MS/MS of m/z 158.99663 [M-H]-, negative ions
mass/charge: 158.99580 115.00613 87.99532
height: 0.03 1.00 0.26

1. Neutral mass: 160.0040
2. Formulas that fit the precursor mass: C5H5ClN2O2 (-0.3 ppm), C4H5N2O3P (+0.8 ppm)
3. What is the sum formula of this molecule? C5H5ClN2O2
4. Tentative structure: Cn1ncc(Cl)c1C(=O)O
5. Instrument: Orbitrap ID-X
6. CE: NCE 15
